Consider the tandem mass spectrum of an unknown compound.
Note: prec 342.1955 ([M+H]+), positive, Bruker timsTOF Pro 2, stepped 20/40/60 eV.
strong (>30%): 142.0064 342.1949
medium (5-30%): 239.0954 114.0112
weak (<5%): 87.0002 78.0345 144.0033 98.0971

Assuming [M+H]+, what neutral mass results? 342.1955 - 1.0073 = 341.1882 Da.
Considering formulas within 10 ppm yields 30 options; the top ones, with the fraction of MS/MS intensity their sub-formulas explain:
C15H27N5O2S -0.9 ppm, 98%
C17H28ClN3O2 +3.6 ppm, 98%
C16H28N3O3P +4.1 ppm, 98%
The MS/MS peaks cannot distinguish C17H28ClN3O2 from C15H27N5O2S. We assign C17H28ClN3O2 (+3.6 ppm error, RDBE 5).
Peak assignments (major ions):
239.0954 C12H16ClN2O+, loss of C5H13NO
142.0064 C6H5ClNO+, loss of C11H24N2O
114.0112 C5H5ClN+, loss of C12H24N2O2
78.0345 C5H4N+, loss of C12H25ClN2O2
Explained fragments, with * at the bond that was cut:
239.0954 *CC1CCN(C(=O)c2cc(Cl)cn2C)CC1
142.0064 *C(=O)c1cc(Cl)cn1C
114.0112 *c1cc(Cl)cn1C
78.0345 *c1cc(*)n(C)c1
Pretty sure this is CC(C)N(CCO)CC1CCN(C(=O)c2cc(Cl)cn2C)CC1 - formula checks out as C17H28ClN3O2.
